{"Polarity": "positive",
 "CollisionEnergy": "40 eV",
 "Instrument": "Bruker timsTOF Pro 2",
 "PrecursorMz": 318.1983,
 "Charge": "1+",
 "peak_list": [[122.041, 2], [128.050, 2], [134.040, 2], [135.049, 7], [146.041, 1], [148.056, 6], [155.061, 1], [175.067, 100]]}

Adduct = [M+H]+
Precursor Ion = C18H25FN3O+
Formula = C18H24FN3O
Rdbe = 8
Smiles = n1(-c2ccccc2F)ccc(CN(C(C)C)C2CCOCC2)n1
Name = N-{[1-(2-fluorophenyl)-1H-pyrazol-3-yl]methyl}-N-(propan-2-yl)oxan-4-amine
